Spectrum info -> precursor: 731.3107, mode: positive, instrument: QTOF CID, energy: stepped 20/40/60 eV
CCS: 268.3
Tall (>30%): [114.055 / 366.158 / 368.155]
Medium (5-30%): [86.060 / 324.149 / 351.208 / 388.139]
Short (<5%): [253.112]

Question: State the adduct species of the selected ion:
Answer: [2M+H]+
Question: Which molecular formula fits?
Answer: C18H24ClN3O3
Question: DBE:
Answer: 8
Question: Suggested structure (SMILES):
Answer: CC(=O)N(C)CC(=O)Nc1ccc(Cl)c(C(=O)NC2CCCCC2)c1
